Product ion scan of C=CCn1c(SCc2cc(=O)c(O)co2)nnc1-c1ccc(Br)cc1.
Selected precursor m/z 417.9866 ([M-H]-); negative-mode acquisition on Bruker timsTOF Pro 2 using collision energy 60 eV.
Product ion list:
mz,intensity,formula
67.019,4,C4H3O-
78.919,100,Br-
97.030,4,C5H5O2-
221.966,61,C8H5BrN3-
224.921,12,
224.928,20,
252.931,12,
253.940,23,C8H5BrN3S-
254.937,7,
262.001,9,
Collision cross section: 188.8
